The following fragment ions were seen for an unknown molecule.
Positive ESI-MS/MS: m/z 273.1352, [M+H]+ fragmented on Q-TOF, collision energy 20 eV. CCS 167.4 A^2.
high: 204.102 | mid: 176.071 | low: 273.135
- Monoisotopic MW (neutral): 272.1273
- Can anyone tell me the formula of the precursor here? C14H17N4O2+
- Which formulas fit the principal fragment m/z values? 204.102 C12H14NO2+, 176.071 C10H10NO2+
- What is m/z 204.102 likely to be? C12H14NO2+
- How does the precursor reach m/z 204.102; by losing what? C2H3N3
- Elemental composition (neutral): C14H16N4O2
- How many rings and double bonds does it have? 9
- Detected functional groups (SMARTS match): amide; phenol; benzene ring
- What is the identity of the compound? 1-(7-hydroxy-1,2,3,4-tetrahydroisoquinolin-2-yl)-3-(1H-1,2,3-triazol-1-yl)propan-1-one
- Write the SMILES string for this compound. O=C(CCn1ccnn1)N1CCc2ccc(O)cc2C1
